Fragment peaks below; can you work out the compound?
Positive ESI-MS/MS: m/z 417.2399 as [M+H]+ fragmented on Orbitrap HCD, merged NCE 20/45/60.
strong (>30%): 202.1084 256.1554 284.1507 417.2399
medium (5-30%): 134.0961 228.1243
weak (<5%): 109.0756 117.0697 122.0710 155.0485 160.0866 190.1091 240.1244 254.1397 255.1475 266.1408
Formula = C24H28N6O
Smiles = Cc1cc(C)n(-c2ccnc(N3CCC(C(=O)N4CCc5ccccc5C4)CC3)n2)n1
Name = 2-{1-[4-(3,5-DIMETHYL-1H-PYRAZOL-1-YL)PYRIMIDIN-2-YL]PIPERIDINE-4-CARBONYL}-1,2,3,4-TETRAHYDROISOQUINOLINE
